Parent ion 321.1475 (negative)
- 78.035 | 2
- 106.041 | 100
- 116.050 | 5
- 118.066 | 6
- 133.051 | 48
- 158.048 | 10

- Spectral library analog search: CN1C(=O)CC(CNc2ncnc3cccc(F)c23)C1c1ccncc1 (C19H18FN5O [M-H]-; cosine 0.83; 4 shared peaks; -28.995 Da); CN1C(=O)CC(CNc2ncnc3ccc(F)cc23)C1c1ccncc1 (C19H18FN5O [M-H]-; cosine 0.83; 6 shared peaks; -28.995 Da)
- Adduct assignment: [M-H]-
- Candidate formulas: C9H20ClFN10 (+0.9 ppm), C17H18N6O (+1.8 ppm), C17H26N2S2 (+3.2 ppm); 39 CHNOPSFCl formulas within 10 ppm
- Formula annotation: C17H18N6O
- Elemental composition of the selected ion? C17H17N6O-
- Proposed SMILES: c1(NCC2CC(=O)N(C)C2c2ccncc2)nc(C)cc(C#N)n1
- Instrument: Bruker timsTOF Pro 2
- CE: 60 eV
- Collision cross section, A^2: 180.4
